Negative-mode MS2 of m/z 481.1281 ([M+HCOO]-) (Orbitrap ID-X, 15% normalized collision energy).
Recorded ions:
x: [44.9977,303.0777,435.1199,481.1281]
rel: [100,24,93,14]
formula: C22H25ClO7
fragments: 435.1199 C22H24ClO7-, 303.0777 C17H16ClO3-
rdbe: 10
class: Diphenylmethanes
smiles: CCOc1ccc(Cc2cc(C34OCC(CO)(O3)C(O)C(O)C4O)ccc2Cl)cc1
name: Ertugliflozin
